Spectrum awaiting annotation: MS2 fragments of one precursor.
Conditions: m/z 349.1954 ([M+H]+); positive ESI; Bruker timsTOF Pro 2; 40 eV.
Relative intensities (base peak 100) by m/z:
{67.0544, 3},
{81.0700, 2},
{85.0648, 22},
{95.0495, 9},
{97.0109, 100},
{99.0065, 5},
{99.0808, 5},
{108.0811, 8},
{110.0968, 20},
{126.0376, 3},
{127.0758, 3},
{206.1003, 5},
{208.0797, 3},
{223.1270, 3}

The [M+H]+ assignment implies a neutral mass of 349.1954 - 1.0073 = 348.1881 Da.
41 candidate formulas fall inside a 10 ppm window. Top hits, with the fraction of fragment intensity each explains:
C16H29FN2O3S -0.5 ppm, 94%
C19H28N2O2S +2.8 ppm, 98%
C16H32N2O2S2 -6.9 ppm, 92%
C12H25FN8OS +7.2 ppm, 96%
C14H26F2N6S -7.6 ppm, 76%
Candidate C19H28N2O2S preferred (+2.8 ppm, RDBE 7); candidates such as C12H25FN8OS achieve the same coverage only with more heteroatom kinds.
Peak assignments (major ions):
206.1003 C12H16NS+, loss of C7H13NO2
110.0968 C7H12N+, loss of C12H17NO2S
108.0811 C7H10N+, loss of C12H19NO2S
99.0808 C6H11O+, loss of C13H18N2OS
97.0109 C5H5S+, loss of C14H24N2O2
95.0495 C6H7O+, loss of C13H22N2OS
85.0648 C5H9O+, loss of C14H20N2OS
Substructures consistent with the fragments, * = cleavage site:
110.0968 *C1CC12CCNCC2
108.0811 *C1CC12CCNCC2
99.0808 *CC1(COC)CC1
97.0109 *Cc1ccsc1
Answer: C19H28N2O2S, COCC1(CC(=O)N(Cc2ccsc2)C2CC23CCNCC3)CC1
Isomers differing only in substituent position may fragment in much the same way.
